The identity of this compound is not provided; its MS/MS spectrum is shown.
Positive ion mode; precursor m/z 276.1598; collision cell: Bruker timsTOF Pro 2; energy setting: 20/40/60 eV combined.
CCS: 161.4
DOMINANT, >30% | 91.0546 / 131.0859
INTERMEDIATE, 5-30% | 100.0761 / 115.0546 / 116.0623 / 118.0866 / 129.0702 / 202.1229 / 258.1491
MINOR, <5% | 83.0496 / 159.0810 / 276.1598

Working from [M+H]+: M = 276.1598 - 1.0073 = 275.1525 Da.
9 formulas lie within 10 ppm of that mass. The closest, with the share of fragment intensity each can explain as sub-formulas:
C16H21NO3 +1.4 ppm, 100%
C10H22N5O2P +5.1 ppm, 46%
C9H18FN7O2 +7.0 ppm, 90%
C14H18FN5 -7.6 ppm, 74%
Most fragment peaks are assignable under C16H21NO3, so it is kept (+1.4 ppm, RDBE 7).
Fragment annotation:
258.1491 C16H20NO2+, loss of water (H2O)
131.0859 C10H11+, loss of C6H11NO3
129.0702 C10H9+, loss of C6H13NO3
118.0866 C5H12NO2+, loss of C11H10O
116.0623 C9H8+, loss of C7H14NO3
100.0761 C5H10NO+, loss of C11H12O2
91.0546 C7H7+, loss of C9H15NO3; benzyl/tropylium
This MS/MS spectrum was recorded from CC(NC(=O)C1CCc2ccccc2C1)C(C)C(=O)O, which has the formula C16H21NO3.
Isomeric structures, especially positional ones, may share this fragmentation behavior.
